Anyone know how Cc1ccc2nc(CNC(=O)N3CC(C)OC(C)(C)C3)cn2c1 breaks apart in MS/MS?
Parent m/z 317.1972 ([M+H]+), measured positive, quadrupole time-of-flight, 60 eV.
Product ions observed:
92.050:121 C6H6N+; 119.061:537 C7H7N2+; 145.077:999 C9H9N2+
CCS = 180.7
